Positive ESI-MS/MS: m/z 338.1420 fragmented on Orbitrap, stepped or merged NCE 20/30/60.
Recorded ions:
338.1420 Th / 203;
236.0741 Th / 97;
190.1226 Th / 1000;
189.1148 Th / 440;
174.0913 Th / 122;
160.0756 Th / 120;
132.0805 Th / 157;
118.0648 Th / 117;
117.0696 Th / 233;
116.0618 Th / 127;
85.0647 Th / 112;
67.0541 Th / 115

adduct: [M+H]+
formula: C17H23NO4S
smiles: C1COCCC1S(=O)(=O)C(C)C(=O)N1CCc2ccccc2C1
